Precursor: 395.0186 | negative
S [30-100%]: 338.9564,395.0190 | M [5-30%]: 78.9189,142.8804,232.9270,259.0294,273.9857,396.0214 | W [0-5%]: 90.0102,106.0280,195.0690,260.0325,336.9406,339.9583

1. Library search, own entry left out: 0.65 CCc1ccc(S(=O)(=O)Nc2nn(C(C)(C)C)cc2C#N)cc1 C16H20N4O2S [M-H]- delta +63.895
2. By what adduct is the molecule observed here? [M-H]-
3. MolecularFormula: C15H17BrN4O2S
4. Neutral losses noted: C4H8 (butene) to 338.9564
5. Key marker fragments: 78.9189 = bromide
6. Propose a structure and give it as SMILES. n1(C(C)(C)C)cc(C#N)c(NS(=O)(=O)c2ccc(C)cc2Br)n1
7. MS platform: Bruker timsTOF Pro 2
8. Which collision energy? 20/40/60 eV combined
9. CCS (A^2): 182.2
